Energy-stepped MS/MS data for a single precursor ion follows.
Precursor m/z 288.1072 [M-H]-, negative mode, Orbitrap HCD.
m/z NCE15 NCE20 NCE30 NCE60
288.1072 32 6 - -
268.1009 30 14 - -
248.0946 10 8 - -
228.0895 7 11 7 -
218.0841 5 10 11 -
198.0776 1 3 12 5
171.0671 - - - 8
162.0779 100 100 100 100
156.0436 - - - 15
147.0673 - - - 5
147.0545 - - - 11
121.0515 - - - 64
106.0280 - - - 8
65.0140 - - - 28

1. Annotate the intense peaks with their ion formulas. 268.1009 C11H12F2N5O-; 248.0946 C11H11FN5O-; 228.0895 C11H10N5O-; 218.0841 C10H9FN5-; 162.0779 C7H8N5-; 156.0436 C8H4N4-; 147.0545 C6H5N5-
2. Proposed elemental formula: C11H14F3N5O
3. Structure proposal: Cc1nc(NC(CO)CC(F)(F)F)c2cnn(C)c2n1
